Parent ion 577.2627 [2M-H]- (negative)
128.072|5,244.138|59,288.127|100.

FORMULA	C13H23NO4S
PRECURSOR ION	C26H45N2O8S2-
FRAGMENTS	288.127 C13H22NO4S-; 244.138 C12H22NO2S-; 128.072 C6H10NO2-
SMILES	CC1CN(S(=O)(=O)CC2CCCCC2)CC1C(=O)O
INSTRUMENT	Bruker timsTOF Pro 2
COLLISION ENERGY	40 eV
CCS	232.7
